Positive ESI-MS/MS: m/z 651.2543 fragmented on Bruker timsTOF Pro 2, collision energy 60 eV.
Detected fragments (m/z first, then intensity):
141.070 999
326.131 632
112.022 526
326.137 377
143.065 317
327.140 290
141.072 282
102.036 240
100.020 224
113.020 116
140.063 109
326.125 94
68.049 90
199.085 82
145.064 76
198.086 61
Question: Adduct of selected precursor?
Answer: [2M+H]+
Question: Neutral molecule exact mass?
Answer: 325.1249
Question: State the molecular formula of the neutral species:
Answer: C18H19N3OS
Question: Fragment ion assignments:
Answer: 326.131 C18H20N3OS+, 143.065 C6H11N2S+, 141.070 C11H9+, 112.022 C5H6NS+, 100.020 C4H6NS+
Question: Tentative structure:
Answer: Cc1ncc(CN(C)C(=O)NCc2ccc3ccccc3c2)s1
